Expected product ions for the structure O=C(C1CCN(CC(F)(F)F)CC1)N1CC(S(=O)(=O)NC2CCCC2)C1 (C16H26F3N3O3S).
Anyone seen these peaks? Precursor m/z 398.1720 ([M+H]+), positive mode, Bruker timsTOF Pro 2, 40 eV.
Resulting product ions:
mz,intensity,formula
138.0529,2,C5H7F3N+
166.0840,43,C7H11F3N+
176.0686,8,C8H9F3N+
194.0794,100,C8H11F3NO+
CCS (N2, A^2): 191.0
